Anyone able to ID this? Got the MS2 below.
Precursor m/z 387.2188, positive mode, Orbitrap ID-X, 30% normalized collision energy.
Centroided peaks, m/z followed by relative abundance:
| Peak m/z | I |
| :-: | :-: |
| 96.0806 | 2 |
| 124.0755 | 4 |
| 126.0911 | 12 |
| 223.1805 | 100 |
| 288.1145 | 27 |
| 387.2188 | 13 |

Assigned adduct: [M+H]+. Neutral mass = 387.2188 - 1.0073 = 386.2115 Da.
For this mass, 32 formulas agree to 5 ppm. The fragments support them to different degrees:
C11H25F3N10O2 +0.3 ppm, 100%
C21H27FN4O2 -0.7 ppm, 100%
C22H31N2O2P -2.0 ppm, 100%
C24H26N4O +2.2 ppm, 100%
Equal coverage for C21H27FN4O2 and C24H26N4O in the MS/MS; the formula we report is C21H27FN4O2 (-0.7 ppm, RDBE 10).
Working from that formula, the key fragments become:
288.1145 C15H15FN3O2+, loss of C6H13N
223.1805 C13H23N2O+, loss of C8H5FN2O
126.0911 C7H12NO+, loss of C14H16FN3O
124.0755 C7H10NO+, loss of C14H18FN3O
Matched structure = N-cyclohexyl-1-{[5-(4-fluorophenyl)-1,2,4-oxadiazol-3-yl]methyl}piperidine-4-carboxamide, C21H27FN4O2, C1CC(C(=O)NC2CCCCC2)CCN1Cc1noc(-c2ccc(F)cc2)n1
